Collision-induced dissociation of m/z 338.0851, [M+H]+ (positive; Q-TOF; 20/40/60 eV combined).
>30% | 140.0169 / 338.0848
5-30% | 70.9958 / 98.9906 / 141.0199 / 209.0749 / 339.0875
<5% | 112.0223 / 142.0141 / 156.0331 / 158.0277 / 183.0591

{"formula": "C14H16ClN5OS", "smiles": "Cc1nc(C(=O)N2CCN(c3ncncc3Cl)CC2)c(C)s1"}
